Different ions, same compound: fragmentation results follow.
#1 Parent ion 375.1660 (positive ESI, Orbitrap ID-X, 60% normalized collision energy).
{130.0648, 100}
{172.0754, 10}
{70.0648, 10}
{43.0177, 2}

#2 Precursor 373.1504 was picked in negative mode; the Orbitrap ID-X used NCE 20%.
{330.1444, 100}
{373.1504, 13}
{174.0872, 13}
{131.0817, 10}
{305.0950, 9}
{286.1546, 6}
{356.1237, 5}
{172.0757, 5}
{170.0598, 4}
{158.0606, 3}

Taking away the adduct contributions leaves 374.1587 from 375.1660 as [M+H]+, 374.1577 from 373.1504 as [M-H]-.
Formula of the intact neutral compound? C18H22N4O5. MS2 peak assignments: from the [M+H]+ precursor, 172.0754 C11H10NO+; 130.0648 C9H8N+; 70.0648 C4H8N+. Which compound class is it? Carboxylic acids and derivatives / Amino acids, peptides, and analogues. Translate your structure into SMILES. CC(=O)c1cn(CC(=O)NC(CCCNC(N)=O)C(=O)O)c2ccccc12.
